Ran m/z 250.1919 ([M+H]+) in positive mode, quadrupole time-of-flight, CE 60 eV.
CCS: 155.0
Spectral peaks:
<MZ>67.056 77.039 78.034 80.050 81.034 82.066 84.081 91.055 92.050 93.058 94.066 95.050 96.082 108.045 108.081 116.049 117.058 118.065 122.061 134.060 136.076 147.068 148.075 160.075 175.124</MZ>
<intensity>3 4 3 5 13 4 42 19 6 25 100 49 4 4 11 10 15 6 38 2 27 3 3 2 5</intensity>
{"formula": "C14H23N3O", "smiles": "Cc1ccc(O)c(CN2CCCC(N(C)C)C2)n1"}
